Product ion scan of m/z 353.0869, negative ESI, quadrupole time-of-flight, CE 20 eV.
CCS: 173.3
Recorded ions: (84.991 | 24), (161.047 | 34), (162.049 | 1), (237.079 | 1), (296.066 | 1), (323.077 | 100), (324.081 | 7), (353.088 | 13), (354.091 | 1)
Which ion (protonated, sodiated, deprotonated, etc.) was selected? [M-H]-. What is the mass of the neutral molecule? 354.0940. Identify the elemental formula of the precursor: C15H12F3N4O3-. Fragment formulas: 323.077 C14H10F3N4O2-, 161.047 C7H5N4O-, 84.991 CF3O-. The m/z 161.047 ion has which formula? C7H5N4O-. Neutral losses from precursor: CH2O (formaldehyde) to 323.077. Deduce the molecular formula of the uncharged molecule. C15H13F3N4O3. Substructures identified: alcohol, benzene ring, pyrimidine, trifluoromethyl. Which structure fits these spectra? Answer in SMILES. Cc1noc2ncnc(NC(CO)c3ccccc3OC(F)(F)F)c12.
